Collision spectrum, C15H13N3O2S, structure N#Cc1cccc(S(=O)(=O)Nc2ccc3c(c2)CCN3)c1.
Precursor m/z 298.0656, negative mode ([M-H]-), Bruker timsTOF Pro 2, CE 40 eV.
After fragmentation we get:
102.035 15 "C7H4N-"
118.030 22
131.061 2 "C8H7N2-"
132.070 4 "C8H8N2-"
133.077 34 "C8H9N2-"
165.997 8 "C7H4NO2S-"
205.064 4
205.078 5
207.093 4
230.072 23
232.088 100
234.103 96
298.065 17 "C15H12N3O2S-"
CCS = 169.7
